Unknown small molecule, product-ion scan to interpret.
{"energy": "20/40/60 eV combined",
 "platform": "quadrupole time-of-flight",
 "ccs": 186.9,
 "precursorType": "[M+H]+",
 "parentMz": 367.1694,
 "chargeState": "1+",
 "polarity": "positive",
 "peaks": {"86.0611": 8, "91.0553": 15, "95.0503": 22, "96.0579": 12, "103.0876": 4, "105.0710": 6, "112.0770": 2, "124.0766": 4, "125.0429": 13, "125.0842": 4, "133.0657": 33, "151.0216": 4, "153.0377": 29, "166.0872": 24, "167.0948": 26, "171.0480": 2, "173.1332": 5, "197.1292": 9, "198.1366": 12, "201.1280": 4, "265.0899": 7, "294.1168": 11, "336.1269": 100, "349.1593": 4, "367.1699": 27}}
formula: C18H26N2O4S
smiles: CNC(=O)CCNC(=O)C1(S(=O)(=O)c2cc(C)ccc2C)CCCC1
